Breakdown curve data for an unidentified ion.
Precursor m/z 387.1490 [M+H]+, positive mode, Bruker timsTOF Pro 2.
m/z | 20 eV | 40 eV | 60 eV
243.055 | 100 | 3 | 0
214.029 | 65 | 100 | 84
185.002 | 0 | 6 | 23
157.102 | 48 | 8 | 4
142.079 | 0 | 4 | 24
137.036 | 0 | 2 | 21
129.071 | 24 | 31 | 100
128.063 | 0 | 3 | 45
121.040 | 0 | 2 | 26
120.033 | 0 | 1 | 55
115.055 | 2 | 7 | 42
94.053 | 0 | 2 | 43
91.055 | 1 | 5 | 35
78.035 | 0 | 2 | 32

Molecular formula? C19H22N4O3S. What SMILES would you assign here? CNS(=O)(=O)c1ccc(NC(=O)N2CC3(CCC3)C2c2ccccc2)nc1. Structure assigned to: N-[5-(methylsulfamoyl)pyridin-2-yl]-1-phenyl-2-azaspiro[3.3]heptane-2-carboxamide.
